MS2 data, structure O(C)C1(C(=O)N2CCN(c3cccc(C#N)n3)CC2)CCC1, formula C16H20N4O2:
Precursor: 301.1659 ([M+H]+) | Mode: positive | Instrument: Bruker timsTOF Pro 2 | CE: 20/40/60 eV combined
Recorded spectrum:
(85.065) 100 = C5H9O+, (103.030) 16 = C6H3N2+, (130.041) 3 = C7H4N3+, (146.072) 10 = C8H8N3+, (157.064) 2, (158.071) 2 = C9H8N3+, (170.072) 3 = C10H8N3+, (172.088) 23 = C10H10N3+, (189.114) 11 = C10H13N4+, (241.146) 3 = C14H17N4+, (269.140) 39 = C15H17N4O+, (301.166) 13 = C16H21N4O2+
CCS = 164.9
